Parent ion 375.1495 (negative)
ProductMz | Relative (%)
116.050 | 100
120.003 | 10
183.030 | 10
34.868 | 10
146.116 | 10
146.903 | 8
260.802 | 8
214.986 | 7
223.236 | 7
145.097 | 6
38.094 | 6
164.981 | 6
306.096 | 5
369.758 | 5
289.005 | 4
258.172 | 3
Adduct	[M-H]-
Neutral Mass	376.1569
Formula	C18H24N4O3S
Precursor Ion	C18H23N4O3S-
Rdbe	9
Smiles	CCS(=O)(=O)N1CCC(CNC(=O)c2ccnn2-c2ccccc2)CC1
Instrument	Bruker timsTOF Pro 2
Collision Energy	stepped 20/40/60 eV
Ccs	214.0
